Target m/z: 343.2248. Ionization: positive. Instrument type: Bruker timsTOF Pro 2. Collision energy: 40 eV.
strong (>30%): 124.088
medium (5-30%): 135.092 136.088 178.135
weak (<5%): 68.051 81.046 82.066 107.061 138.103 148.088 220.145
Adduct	[M+H]+
Neutral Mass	342.2168
Candidate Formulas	C18H26N6O (+2.1 ppm), C17H31ClN4O (-3.3 ppm), C13H32FN4O3P (-6.1 ppm), C15H30N6OS (-7.8 ppm); 26 CHNOPSFCl formulas within 10 ppm
Formula	C18H26N6O
Smiles	Cn1c(CNC2CCOC2c2ccnn2CC2CC2)nnc1C1CC1
